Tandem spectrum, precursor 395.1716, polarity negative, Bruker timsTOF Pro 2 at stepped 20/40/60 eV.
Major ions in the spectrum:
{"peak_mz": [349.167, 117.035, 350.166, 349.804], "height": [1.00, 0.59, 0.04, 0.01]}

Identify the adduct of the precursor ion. [M+HCOO]-. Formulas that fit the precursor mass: C15H23ClN8 (-0.1 ppm), C20H22N4O2 (-2.5 ppm), C13H27N4O5P (+4.3 ppm), C14H28Cl2N6 (-5.3 ppm), C12H26F4N4OS (-8.4 ppm); 46 CHNOPSFCl formulas within 10 ppm. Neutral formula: C20H22N4O2. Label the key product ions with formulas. 349.167 C20H21N4O2-, 117.035 C8H5O-. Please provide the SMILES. Cc1cc(N2CCC(NC(=O)c3cc4ccccc4o3)CC2)nc(C)n1. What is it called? N-[1-(2,6-dimethylpyrimidin-4-yl)piperidin-4-yl]-1-benzofuran-2-carboxamide.
